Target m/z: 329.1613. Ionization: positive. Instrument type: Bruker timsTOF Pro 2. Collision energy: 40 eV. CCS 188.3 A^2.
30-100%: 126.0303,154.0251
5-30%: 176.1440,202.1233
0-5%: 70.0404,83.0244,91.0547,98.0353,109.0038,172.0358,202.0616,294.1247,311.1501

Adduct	[M+H]+
Fragments	176.1440 C12H18N+, 154.0251 C5H4N3O3+, 126.0303 C4H4N3O2+
Formula	C17H20N4O3
Smiles	Nc1c(C(=O)Nc2cccc(C3CCCCC3)c2)[nH]c(=O)[nH]c1=O
